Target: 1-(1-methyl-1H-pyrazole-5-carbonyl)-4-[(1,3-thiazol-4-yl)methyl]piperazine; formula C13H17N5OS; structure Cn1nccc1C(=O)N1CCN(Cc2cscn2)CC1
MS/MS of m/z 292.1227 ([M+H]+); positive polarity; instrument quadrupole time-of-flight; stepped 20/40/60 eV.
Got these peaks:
strong (>30%): 98.007 109.041 292.123
medium (5-30%): 152.083 206.039 249.082
weak (<5%): 70.996 178.099
Ion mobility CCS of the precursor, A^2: 170.2
